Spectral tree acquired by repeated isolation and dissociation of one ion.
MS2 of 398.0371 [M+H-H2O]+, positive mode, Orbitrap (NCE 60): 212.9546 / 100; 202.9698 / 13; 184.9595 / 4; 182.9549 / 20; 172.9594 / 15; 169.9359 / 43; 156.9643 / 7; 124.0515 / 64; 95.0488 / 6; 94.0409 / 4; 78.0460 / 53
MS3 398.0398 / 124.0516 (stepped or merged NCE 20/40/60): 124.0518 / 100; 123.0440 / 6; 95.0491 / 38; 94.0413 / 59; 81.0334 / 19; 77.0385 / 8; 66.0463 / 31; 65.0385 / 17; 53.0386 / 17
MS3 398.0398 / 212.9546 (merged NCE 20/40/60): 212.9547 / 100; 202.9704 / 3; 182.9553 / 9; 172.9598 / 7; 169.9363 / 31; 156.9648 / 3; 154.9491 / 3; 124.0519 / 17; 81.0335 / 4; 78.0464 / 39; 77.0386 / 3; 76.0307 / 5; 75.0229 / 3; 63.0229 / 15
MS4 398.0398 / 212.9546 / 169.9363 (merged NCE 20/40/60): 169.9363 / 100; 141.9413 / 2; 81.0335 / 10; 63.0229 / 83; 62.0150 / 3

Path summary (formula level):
C20H17BrNO3+, minus C12H11NO gives C8H6BrO2+, minus C2H3O gives C6H3BrO+
What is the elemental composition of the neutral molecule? C20H18BrNO4. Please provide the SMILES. COc1ccc(Br)c(C(=O)NCC(O)c2ccc(-c3ccco3)cc2)c1. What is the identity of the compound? 2-bromo-N-{2-[4-(furan-2-yl)phenyl]-2-hydroxyethyl}-5-methoxybenzamide.
